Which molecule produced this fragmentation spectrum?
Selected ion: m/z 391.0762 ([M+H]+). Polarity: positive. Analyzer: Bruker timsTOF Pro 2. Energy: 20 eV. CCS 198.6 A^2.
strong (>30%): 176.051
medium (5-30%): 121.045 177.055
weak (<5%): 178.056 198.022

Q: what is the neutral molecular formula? C18H15FN2O5S
Compound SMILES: Cc1ccc(S(N)(=O)=O)cc1C(=O)OCc1ncc(-c2ccc(F)cc2)o1
Which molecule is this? [5-(4-fluorophenyl)-1,3-oxazol-2-yl]methyl 2-methyl-5-sulfamoylbenzoate
